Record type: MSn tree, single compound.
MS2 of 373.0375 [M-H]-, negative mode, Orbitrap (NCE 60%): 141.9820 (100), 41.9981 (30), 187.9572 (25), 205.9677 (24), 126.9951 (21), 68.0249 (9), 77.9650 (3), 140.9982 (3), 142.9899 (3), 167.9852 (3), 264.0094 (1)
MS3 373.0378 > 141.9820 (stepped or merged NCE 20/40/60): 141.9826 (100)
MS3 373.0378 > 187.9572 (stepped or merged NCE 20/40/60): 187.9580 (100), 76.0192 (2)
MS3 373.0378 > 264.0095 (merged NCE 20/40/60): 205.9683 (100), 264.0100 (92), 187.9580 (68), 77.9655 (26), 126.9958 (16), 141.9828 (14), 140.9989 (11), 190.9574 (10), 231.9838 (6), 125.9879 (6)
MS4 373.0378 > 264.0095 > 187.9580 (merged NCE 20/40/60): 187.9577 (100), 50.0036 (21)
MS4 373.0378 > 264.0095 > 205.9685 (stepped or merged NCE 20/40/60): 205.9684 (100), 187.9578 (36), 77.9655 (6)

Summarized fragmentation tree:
C13H14ClN4O5S- -(C7H11N3O3)-> C6H3ClNO2S-
C13H14ClN4O5S- -(C4H3N3O)-> C9H11ClNO4S- -(C3H8O2)-> C6H3ClNO2S-
C13H14ClN4O5S- -(C4H3N3O)-> C9H11ClNO4S- -(C3H6O)-> C6H5ClNO3S-
Formula	C13H15ClN4O5S
Smiles	O=S(=O)(NC(=O)Cn1cncn1)c1cc(Cl)ccc1OCCOC
